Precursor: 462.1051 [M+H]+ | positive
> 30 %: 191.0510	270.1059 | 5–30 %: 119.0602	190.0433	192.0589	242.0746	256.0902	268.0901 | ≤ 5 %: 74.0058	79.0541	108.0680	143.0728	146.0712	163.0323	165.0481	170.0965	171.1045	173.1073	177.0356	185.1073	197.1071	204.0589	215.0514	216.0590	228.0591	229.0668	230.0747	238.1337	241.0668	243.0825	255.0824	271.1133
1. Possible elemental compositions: C22H21ClFN3O3S (+0.4 ppm), C15H21F2NO13 (-0.6 ppm), C10H21ClF4N7O5P (+2.6 ppm); 171 CHNOPSFCl formulas within 5 ppm
2. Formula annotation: C22H21ClFN3O3S
3. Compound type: Benzenoids > Phenol ethers
4. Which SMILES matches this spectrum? O=C(O)C1(Cc2cccc(Nc3nccs3)n2)CCC(Oc2cccc(Cl)c2F)CC1
5. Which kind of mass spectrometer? Orbitrap ID-X
6. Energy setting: NCE 60
